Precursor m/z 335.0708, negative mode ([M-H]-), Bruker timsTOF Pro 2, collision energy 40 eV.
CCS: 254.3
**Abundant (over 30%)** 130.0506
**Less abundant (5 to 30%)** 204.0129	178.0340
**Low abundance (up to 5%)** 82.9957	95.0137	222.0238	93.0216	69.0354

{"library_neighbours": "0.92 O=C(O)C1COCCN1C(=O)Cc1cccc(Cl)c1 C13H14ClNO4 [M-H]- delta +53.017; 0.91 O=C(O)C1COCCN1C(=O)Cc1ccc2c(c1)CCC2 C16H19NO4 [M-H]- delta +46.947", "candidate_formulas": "C15H16N2O5S (+0.2 ppm), C18H12F4O2 (+2.2 ppm), C10H17ClN6O3S (+2.8 ppm), C15H17ClN4OS (-9.2 ppm), C8H16F4N6S2 (-9.9 ppm); 103 CHNOPSFCl formulas within 10 ppm", "formula": "C15H16N2O5S", "fragments": "204.0129 C10H6NO2S-; 178.0340 C9H8NOS-; 130.0506 C5H8NO3-", "groups": "carboxylic acid, amide, morpholine, thiophene", "smiles": "Cc1oc(-c2cccs2)nc1CC(=O)N1CCOCC1C(=O)O"}
